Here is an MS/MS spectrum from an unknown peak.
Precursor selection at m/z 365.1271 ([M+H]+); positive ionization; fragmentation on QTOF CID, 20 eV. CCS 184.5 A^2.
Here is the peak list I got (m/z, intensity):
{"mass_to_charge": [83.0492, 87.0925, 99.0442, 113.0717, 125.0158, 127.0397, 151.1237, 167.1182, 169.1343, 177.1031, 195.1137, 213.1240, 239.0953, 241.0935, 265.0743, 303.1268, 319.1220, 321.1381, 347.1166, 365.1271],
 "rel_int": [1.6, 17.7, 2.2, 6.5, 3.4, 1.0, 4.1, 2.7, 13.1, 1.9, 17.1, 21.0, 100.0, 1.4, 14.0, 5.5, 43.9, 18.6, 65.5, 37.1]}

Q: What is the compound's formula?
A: C18H21ClN2O4
Q: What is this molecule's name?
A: 1-{4-[2-(3-chlorophenyl)acetyl]piperazine-1-carbonyl}cyclobutane-1-carboxylic acid
Q: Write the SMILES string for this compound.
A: O=C(Cc1cccc(Cl)c1)N1CCN(C(=O)C2(C(=O)O)CCC2)CC1
